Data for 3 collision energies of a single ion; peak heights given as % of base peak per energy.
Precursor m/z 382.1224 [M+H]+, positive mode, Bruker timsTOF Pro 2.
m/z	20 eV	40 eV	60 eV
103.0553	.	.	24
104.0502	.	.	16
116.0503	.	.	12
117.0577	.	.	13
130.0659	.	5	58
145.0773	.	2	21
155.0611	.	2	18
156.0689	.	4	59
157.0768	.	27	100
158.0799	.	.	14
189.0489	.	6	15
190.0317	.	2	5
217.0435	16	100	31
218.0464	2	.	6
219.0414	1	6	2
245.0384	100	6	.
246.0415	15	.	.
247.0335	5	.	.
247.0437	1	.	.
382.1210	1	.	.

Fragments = 217.0435 C11H9N2OS+, 189.0489 C10H9N2S+, 155.0611 C10H7N2+, 145.0773 C9H9N2+, 130.0659 C9H8N+, 117.0577 C8H7N+, 116.0503 C8H6N+, 104.0502 C7H6N+
Formula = C20H19N3O3S
Name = N-(4-ethoxyphenyl)-2-[(3-oxo-4-phenyl-3,4-dihydropyrazin-2-yl)sulfanyl]acetamide
Smiles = CCOc1ccc(NC(=O)CSc2nccn(-c3ccccc3)c2=O)cc1
